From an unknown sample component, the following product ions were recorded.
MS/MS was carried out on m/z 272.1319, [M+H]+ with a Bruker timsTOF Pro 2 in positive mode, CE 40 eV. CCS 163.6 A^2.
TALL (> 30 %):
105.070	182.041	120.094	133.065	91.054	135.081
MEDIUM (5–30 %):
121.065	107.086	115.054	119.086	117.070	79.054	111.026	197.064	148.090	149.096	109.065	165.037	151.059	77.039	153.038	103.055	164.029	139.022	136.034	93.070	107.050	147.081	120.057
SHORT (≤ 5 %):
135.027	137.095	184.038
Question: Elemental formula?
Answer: C13H21NO3S
Question: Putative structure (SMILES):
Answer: CCOc1cc(C)c(C(C)C)cc1S(=O)(=O)NC
